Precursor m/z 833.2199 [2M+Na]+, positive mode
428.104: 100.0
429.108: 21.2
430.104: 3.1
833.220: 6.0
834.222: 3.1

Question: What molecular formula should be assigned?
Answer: C22H19N3O3S
Question: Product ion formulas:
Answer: 428.104 C22H19N3NaO3S+
Question: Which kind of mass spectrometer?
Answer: Bruker timsTOF Pro 2
Question: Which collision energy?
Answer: 20 eV
Question: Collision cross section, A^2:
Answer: 269.9
